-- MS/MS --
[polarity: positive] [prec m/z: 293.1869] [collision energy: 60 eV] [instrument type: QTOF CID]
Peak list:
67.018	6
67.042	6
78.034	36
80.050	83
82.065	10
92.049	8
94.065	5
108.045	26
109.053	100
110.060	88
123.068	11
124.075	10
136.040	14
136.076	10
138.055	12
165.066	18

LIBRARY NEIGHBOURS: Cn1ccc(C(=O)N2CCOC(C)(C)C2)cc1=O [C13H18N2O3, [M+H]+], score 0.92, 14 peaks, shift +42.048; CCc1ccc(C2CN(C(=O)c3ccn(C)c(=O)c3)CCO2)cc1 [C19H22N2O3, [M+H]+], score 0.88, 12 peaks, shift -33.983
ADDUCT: [M+H]+
FORMULA: C16H24N2O3
SMILES: CC(C)COC1CCN(C(=O)c2ccn(C)c(=O)c2)CC1
NAME: 1-methyl-4-[4-(2-methylpropoxy)piperidine-1-carbonyl]-1,2-dihydropyridin-2-one
